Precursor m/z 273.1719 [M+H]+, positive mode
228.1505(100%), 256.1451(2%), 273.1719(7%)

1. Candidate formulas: C7H22ClFN8 (+2.3 ppm), C15H20N4O (+3.4 ppm), C15H28S2 (+5.1 ppm); 11 CHNOPSFCl formulas within 10 ppm
2. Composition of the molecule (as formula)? C15H20N4O
3. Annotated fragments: 228.1505 C14H18N3+
4. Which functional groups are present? amide; benzene ring; pyrazole
5. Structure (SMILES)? Cc1cc(C)cc(-n2nc(NC(C)C(N)=O)cc2C)c1
6. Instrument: Bruker timsTOF Pro 2
7. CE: 20 eV
8. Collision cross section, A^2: 169.2
